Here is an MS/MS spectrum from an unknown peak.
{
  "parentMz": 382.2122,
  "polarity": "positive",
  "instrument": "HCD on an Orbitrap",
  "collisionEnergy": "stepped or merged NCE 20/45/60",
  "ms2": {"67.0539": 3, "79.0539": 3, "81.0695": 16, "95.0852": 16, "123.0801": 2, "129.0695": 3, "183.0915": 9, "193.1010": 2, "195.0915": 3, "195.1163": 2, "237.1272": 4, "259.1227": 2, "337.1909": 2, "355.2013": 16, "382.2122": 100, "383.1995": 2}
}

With [M+H]+ as the ion type, we get M = 382.2122 - 1.0073 = 381.2049.
Against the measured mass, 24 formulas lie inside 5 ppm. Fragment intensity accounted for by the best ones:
C12H25F2N9O3 +0.2 ppm, 86%
C22H27N3O3 -0.8 ppm, 96%
C13H29FN7O3P -1.1 ppm, 81%
C15H27N9OS -2.6 ppm, 86%
Preferred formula C22H27N3O3 -- -0.8 ppm, RDBE 11, strongest fragment support.
Assigned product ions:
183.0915 C12H11N2+, loss of C10H17NO3
95.0852 C7H11+, loss of C15H17N3O3
81.0695 C6H9+, loss of C16H19N3O3
79.0539 C6H7+, loss of C16H21N3O3
Portions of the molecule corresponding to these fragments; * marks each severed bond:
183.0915 *c1ccc(-c2nc(*)c(C)nc2C)cc1
95.0852 *CC1CCC(*)CC1
81.0695 *C1CCC(*)CC1
The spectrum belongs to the C22H27N3O3 compound COC(=O)CC1CCC(c2ccc(-c3nc(C(N)=O)c(C)nc3C)cc2)CC1.
